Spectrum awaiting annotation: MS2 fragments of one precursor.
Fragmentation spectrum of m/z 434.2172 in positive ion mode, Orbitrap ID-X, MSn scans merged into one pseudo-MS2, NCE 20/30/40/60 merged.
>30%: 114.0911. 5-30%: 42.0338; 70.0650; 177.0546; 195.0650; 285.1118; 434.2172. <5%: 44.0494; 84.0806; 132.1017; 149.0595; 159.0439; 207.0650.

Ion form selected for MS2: [M+H]+. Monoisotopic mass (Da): 433.2101. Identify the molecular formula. C23H31NO7. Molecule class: Organoheterocyclic compounds > Isocoumarans > Isobenzofuranones. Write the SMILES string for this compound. C(CC(=O)OCCN1CCOCC1)C(C)=CCc1c(O)c2c(c(C)c1OC)COC2=O. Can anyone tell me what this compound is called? mycophenolate mofetil.
